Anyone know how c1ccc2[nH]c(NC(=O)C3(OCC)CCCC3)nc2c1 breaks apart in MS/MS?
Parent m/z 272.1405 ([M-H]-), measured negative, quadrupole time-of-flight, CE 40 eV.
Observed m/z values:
131.0484 / 6; 132.0566 / 100; 158.0357 / 56; 183.0925 / 2; 226.0984 / 24; 272.1414 / 11
